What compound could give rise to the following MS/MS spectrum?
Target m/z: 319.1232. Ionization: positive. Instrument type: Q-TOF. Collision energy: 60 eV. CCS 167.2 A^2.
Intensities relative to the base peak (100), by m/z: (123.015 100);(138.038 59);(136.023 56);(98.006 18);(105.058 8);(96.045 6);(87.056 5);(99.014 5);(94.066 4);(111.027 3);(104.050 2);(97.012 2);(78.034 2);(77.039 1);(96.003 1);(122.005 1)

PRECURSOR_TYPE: [M+H]+
What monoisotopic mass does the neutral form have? 318.1150
Chemical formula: C15H18N4O2S
What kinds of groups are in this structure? urea, pyridine, thiazole
Annotation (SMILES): N(C(=O)NCCOc1cccnc1)C(c1nccs1)C1CC1
